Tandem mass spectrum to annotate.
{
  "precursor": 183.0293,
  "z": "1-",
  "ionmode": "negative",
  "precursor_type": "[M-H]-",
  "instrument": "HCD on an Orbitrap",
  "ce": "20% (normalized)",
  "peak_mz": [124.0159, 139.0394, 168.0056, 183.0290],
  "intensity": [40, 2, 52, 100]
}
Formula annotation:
C8H8O5
Inferred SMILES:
COc1ccc(C(=O)O)c(O)c1O
Molecule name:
2,3-Dihydroxy-4-methoxybenzoic acid
